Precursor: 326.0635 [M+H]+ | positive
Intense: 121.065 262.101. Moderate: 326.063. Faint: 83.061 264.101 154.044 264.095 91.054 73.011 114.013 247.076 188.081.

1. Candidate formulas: C9H18ClF2NO5S (0.0 ppm), C13H15N3O3S2 (+2.3 ppm), C12H20ClNO3S2 (-3.4 ppm); 83 CHNOPSFCl formulas within 10 ppm
2. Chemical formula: C13H15N3O3S2
3. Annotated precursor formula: C13H16N3O3S2+
4. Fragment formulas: 121.065 C8H9O+
5. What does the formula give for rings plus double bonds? 8
6. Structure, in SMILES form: C(c1cccc(OC)c1)S(=O)(=O)c1nnc(NCC=C)s1
7. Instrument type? Bruker timsTOF Pro 2
8. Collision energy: 20 eV
9. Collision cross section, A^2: 171.6
